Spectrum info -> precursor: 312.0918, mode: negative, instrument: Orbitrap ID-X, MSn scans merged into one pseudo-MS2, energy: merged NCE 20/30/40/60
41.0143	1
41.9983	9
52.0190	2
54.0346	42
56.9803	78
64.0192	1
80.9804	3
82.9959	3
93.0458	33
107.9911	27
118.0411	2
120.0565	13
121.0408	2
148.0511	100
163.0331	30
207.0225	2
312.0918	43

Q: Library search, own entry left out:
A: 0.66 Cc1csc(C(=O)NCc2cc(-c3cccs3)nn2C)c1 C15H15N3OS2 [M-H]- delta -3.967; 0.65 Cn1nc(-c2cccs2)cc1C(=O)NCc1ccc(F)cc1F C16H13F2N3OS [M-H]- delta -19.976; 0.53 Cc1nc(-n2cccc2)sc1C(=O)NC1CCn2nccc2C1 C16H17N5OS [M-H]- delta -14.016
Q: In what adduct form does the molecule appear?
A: [M-H]-
Q: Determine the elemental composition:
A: C15H15N5OS
Q: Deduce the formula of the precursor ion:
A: C15H14N5OS-
Q: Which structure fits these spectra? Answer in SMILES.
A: Cc1cc(CNC(=O)c2cc(-c3cccs3)nn2C)ncn1
